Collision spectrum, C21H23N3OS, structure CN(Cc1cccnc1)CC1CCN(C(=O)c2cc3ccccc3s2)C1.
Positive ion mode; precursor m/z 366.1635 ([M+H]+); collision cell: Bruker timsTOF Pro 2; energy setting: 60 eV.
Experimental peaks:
161.0061 = 1.00 (C9H5OS+) / 133.0110 = 0.53 (C8H5S+) / 92.0495 = 0.33 (C6H6N+) / 89.0386 = 0.26 / 94.0653 = 0.21 (C6H8N+) / 65.0388 = 0.04 (C5H5+)
